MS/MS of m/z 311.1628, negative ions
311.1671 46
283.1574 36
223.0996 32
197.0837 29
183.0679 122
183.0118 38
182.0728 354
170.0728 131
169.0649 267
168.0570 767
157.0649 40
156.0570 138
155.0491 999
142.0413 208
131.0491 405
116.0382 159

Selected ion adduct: [M-H]-. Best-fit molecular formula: C16H20N6O. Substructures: tertiary amine, benzene ring, morpholine, imidazole. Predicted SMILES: CC1CN(Cc2cn(-c3ccc4nc[nH]c4c3)nn2)CC(C)O1. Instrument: Orbitrap ID-X. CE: NCE 45%.
